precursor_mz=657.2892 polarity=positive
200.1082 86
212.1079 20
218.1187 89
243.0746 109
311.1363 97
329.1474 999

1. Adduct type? [2M+H]+
2. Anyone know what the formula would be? C16H19F3N2O2
3. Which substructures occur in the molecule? amide, alcohol, tertiary amine, benzene ring, trifluoromethyl
4. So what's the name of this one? 1-hydroxy-N-[2-(2,2,2-trifluoroethyl)-2,3-dihydro-1H-isoindol-4-yl]cyclopentane-1-carboxamide
5. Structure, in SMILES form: N(C(=O)C1(O)CCCC1)c1cccc2c1CN(CC(F)(F)F)C2
6. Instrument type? Bruker timsTOF Pro 2
7. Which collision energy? 20/40/60 eV combined
8. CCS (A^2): 236.6
